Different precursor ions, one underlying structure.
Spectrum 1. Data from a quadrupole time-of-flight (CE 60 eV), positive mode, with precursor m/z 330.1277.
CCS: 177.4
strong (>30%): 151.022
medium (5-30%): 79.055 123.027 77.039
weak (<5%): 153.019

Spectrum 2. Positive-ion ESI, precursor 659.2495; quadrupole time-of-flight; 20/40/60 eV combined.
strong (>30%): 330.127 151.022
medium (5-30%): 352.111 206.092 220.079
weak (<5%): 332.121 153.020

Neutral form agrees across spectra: 329.1204 from 330.1277 as [M+H]+, 329.1211 from 659.2495 as [2M+H]+.
FORMULA: C17H19N3O2S
FRAGMENTS: from the [M+H]+ precursor, 151.022 C8H7OS+, 123.027 C7H7S+
SMILES: O=C(c1cc2c(s1)CCC2)N1CCCC1c1noc(C2CC2)n1
